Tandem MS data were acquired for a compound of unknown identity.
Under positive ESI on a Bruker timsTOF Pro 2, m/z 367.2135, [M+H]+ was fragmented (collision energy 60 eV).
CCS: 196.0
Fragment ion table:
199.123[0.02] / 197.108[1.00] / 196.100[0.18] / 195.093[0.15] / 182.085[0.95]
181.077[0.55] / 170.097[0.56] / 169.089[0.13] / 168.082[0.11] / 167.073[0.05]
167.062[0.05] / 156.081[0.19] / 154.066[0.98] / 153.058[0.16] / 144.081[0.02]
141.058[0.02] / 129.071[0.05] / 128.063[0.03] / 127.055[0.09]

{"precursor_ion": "C21H27N4O2+", "formula": "C21H26N4O2", "smiles": "CN(C)c1ccc(-c2cncc(C(=O)N3CCCC(CC(N)=O)C3)c2)cc1"}
